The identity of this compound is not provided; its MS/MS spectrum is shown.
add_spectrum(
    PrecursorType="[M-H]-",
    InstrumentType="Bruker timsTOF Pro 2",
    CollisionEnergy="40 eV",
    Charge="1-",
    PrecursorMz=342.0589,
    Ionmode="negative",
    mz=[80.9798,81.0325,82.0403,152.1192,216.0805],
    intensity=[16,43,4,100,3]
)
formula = C13H17N3O4S2
smiles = CC(C)CCn1ccc(NS(=O)(=O)c2cc(C(=O)O)cs2)n1
name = 5-{[1-(3-methylbutyl)-1H-pyrazol-3-yl]sulfamoyl}thiophene-3-carboxylic acid
